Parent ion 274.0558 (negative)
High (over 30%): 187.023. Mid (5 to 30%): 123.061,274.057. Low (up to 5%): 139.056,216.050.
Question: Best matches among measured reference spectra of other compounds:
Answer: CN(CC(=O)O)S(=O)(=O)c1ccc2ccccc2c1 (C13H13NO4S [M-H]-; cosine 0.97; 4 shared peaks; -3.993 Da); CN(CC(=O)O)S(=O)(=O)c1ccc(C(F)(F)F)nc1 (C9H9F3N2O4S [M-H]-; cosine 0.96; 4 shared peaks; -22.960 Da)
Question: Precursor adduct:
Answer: [M-H]-
Question: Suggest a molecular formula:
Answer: C11H14FNO4S
Question: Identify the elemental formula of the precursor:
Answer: C11H13FNO4S-
Question: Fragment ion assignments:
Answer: 216.050 C9H11FNO2S-; 187.023 C8H8FO2S-; 123.061 C8H8F-
Question: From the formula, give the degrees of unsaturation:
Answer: 5
Question: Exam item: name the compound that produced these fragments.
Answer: 2-(N-methyl-4-fluoro-3,5-dimethylbenzenesulfonamido)acetic acid
Question: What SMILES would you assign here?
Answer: Cc1cc(S(=O)(=O)N(C)CC(=O)O)cc(C)c1F
Question: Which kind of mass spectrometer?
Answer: Bruker timsTOF Pro 2
Question: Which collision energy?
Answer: stepped 20/40/60 eV
Question: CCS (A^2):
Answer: 160.4
